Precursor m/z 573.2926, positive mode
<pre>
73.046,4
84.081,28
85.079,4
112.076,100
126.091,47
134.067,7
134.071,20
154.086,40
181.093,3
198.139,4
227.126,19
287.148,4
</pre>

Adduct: [2M+H]+
Formula: C15H18N4O2
Fragments: 154.086 C8H12NO2+; 134.071 C7H8N3+; 126.091 C7H12NO+; 112.076 C6H10NO+; 84.081 C5H10N+
Smiles: CC(=O)N1CCCC(C(=O)Nc2ccc3c[nH]nc3c2)C1
Name: 1-acetyl-N-(2H-indazol-6-yl)piperidine-3-carboxamide
Instrument: Bruker timsTOF Pro 2
Collision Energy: 60 eV
Ccs: 236.0
